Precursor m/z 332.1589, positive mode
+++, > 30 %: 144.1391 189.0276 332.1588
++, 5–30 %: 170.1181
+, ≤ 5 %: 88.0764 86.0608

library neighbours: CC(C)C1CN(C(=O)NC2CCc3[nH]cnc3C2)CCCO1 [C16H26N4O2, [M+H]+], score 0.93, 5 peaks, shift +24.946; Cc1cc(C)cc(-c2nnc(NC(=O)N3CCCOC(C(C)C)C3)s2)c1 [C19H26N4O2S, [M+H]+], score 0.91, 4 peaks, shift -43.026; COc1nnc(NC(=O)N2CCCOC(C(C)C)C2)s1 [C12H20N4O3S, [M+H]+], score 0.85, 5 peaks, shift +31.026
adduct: [M+H]+
formula: C15H20F3N3O2
smiles: CC(C)C1CN(C(=O)Nc2cc(C(F)(F)F)ccn2)CCCO1
instrument: Bruker timsTOF Pro 2
collision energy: 20 eV
ccs: 177.1
